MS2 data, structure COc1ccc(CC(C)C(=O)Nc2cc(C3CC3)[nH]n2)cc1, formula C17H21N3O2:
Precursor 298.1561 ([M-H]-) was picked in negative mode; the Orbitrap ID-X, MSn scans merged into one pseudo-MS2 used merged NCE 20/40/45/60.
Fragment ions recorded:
[41.0144,41] [41.9984,32] [65.0145,59] [66.0348,57]
[119.0501,33] [122.0722,1000] [145.0293,21] [148.0515,274]
[177.0904,25] [268.1090,25] [298.1561,927]
